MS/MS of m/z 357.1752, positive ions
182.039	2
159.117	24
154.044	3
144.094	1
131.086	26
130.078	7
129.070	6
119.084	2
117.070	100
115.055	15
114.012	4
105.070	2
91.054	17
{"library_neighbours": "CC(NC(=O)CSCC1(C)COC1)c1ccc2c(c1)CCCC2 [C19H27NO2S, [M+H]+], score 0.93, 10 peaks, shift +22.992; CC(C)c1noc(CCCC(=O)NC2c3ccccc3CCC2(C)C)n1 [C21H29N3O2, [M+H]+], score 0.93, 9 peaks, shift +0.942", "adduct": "[M+H]+", "candidate_formulas": "C17H29N2O2PS (-2.3 ppm), C19H24N4OS (+2.4 ppm), C16H22F2N4O3 (+5.4 ppm), C12H25FN4O7 (-7.9 ppm); 60 CHNOPSFCl formulas within 10 ppm", "formula": "C19H24N4OS", "fragments": "159.117 C12H15+; 131.086 C10H11+; 117.070 C9H9+", "smiles": "CC(NC(=O)CSc1nncn1C1CC1)c1ccc2c(c1)CCCC2", "instrument": "Bruker timsTOF Pro 2", "collision_energy": "60 eV", "ccs": "194.4"}
